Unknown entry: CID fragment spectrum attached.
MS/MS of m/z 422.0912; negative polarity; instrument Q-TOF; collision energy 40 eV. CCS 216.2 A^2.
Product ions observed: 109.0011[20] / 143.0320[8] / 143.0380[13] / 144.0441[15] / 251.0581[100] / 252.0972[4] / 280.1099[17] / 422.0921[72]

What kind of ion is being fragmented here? [M-H]-. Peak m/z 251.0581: C8H10F3N4S-. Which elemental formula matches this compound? C18H16F3N5O2S. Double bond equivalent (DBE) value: 12. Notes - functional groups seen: amide, benzene ring, pyridine, trifluoromethyl. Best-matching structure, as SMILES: O=C(c1c[nH]c(=O)c2ccccc12)N1CCCN(c2nnc(C(F)(F)F)s2)CC1.
